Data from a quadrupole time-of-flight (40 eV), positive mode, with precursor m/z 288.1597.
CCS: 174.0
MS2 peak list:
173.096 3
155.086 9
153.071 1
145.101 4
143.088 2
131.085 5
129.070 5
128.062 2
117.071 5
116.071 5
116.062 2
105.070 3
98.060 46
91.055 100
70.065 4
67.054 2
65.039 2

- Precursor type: [M+H]+
- Which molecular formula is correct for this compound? C17H21NO3
- Which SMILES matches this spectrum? O=C(CC1CC(c2ccccc2)C1)NC1CC(C(=O)O)C1
- Which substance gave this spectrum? (1s,3s)-3-[2-(3-phenylcyclobutyl)acetamido]cyclobutane-1-carboxylic acid
